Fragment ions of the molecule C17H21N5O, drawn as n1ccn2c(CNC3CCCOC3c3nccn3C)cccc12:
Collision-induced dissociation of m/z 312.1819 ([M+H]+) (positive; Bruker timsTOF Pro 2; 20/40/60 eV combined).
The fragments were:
strong (>30%): 131.061 [C8H7N2+] 312.182 [C17H22N5O+]
medium (5-30%): 104.051 [C7H6N+] 113.071 [C5H9N2O+] 119.061 [C7H7N2+] 134.073 [C7H8N3+] 146.072 [C8H8N3+] 147.080 165.103 [C9H13N2O+] 179.118 [C10H15N2O+] 194.129 [C10H16N3O+]
Ion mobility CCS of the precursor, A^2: 256.2
